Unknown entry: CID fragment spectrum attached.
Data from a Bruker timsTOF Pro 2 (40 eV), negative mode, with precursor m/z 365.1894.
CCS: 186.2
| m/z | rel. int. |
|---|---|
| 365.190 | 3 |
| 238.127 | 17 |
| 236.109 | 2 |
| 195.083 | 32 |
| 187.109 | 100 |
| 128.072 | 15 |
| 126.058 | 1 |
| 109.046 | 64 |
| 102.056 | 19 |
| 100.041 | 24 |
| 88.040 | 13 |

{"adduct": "[M-H]-", "formula": "C19H27FN2O4", "smiles": "CC(CC(=O)N1CCOC(CN(C)CC(=O)O)C1)Cc1cccc(F)c1"}
